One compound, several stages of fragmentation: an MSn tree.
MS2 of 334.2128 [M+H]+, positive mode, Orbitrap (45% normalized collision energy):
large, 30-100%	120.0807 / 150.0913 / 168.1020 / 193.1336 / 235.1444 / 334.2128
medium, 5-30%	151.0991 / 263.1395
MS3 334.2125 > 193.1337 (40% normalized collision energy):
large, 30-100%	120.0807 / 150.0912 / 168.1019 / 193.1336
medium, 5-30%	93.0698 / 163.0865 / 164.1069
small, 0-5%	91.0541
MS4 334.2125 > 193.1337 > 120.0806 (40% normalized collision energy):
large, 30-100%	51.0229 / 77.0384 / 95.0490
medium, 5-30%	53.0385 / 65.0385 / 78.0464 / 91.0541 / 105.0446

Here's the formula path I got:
C18H28N3O3+ -(C7H11NO2)-> C11H17N2O+ -(C3H7NO)-> C8H10N+
Which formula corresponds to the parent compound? C18H27N3O3. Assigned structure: COc1c(C)cnc(CN2CCOC(C(=O)N3CCCC3)C2)c1C.
